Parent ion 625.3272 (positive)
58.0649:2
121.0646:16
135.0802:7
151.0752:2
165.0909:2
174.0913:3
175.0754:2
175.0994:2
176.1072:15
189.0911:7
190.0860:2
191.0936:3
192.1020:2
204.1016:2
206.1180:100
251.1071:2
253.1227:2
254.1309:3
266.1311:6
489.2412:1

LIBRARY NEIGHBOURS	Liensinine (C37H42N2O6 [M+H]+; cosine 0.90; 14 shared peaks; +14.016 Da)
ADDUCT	[M+H]+
NEUTRAL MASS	624.3199
CANDIDATE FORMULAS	C38H44N2O6 (0.0 ppm), C19H45FN10O12 (-0.5 ppm), C32H50F5O2PS (+1.6 ppm), C34H40N8O4 (+4.3 ppm); 257 CHNOPSFCl formulas within 5 ppm
FORMULA	C38H44N2O6
FRAGMENTS	266.1311 C18H18O2+; 206.1180 C12H16NO2+; 189.0911 C12H13O2+; 176.1072 C11H14NO+; 174.0913 C11H12NO+; 135.0802 C9H11O+; 121.0646 C8H9O+
CLASS	Organoheterocyclic compounds > Isoquinolines and derivatives > Benzylisoquinolines
SMILES	COc1ccc(CC2c3cc(Oc4cc(CC5c6cc(OC)c(OC)cc6CCN5C)ccc4O)c(OC)cc3CCN2C)cc1
NAME	Neferine
INSTRUMENT	Orbitrap ID-X
COLLISION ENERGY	45% (normalized)
